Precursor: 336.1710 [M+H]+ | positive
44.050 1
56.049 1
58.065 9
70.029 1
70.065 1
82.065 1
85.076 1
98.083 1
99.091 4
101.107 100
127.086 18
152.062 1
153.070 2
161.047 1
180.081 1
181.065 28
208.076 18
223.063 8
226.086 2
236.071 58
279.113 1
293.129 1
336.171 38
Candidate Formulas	C14H26ClF4NO (-0.5 ppm), C20H21N3O2 (+1.0 ppm), C10H19F2N9O2 (+2.2 ppm), C12H25N5O4S (+3.0 ppm); 20 CHNOPSFCl formulas within 5 ppm
Formula	C20H21N3O2
Rdbe	12
Smiles	CN1CCN(C(=O)c2cc3cc(Oc4ccccc4)ccc3[nH]2)CC1
Name	(4-methylpiperazin-1-yl)(5-phenoxy-1H-indol-2-yl)methanone
Instrument	Orbitrap ID-X
Collision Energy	NCE 20/30/60 merged
